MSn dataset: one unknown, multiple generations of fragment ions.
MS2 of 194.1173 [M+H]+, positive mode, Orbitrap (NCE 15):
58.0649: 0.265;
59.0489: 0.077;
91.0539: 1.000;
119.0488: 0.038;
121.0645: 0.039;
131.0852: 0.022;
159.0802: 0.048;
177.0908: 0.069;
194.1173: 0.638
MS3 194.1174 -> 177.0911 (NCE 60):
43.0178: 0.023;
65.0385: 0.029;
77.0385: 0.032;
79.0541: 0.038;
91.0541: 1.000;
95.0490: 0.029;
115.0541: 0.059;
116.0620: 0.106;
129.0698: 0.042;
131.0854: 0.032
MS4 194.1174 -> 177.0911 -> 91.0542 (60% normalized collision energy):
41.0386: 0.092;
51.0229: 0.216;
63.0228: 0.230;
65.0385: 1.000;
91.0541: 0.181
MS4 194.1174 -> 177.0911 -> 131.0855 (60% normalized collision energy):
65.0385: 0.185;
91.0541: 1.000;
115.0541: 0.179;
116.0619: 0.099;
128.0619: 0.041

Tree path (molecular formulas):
C11H16NO2+ -(H3N)-> C11H13O2+ -(C4H6O2)-> C7H7+
C11H16NO2+ -(H3N)-> C11H13O2+ -(CH2O2)-> C10H11+
1. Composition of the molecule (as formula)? C11H15NO2
2. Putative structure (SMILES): CC(C)(C(=O)O)C(N)c1ccccc1
3. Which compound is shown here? 3-amino-2,2-dimethyl-3-phenylpropanoic acid
